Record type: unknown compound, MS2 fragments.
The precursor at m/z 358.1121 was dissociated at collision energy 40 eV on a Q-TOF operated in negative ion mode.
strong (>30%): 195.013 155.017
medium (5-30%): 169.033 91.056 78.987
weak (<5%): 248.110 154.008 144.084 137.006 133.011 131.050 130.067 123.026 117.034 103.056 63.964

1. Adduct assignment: [M-H]-
2. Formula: C19H21NO4S
3. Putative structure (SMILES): CS(=O)(=O)c1ccccc1CC(=O)N1CCc2ccccc2C1CO
